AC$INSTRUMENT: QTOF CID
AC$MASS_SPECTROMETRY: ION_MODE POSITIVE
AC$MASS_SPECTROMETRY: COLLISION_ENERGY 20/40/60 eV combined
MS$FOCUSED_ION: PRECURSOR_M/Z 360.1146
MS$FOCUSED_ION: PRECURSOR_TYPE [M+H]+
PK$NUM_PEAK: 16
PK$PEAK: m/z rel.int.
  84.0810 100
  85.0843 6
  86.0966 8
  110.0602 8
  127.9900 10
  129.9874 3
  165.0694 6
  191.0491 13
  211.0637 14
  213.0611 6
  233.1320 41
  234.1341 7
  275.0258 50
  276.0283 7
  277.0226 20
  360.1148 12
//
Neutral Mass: 359.1070
Precursor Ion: C15H23ClN3O3S+
Fragments: 275.0258 C10H12ClN2O3S+, 233.1320 C10H21N2O2S+, 84.0810 C5H10N+
Diagnostic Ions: 84.0810 = tetrahydropyridinium (piperidine type)
Formula: C15H22ClN3O3S
Rdbe: 6
Groups: amide, sulfonamide, piperidine, aryl chloride
Smiles: O=C(c1cc(Cl)c[nH]1)N1CCCC(S(=O)(=O)NC2CCCC2)C1
Name: 1-(4-chloro-1H-pyrrole-2-carbonyl)-N-cyclopentylpiperidine-3-sulfonamide
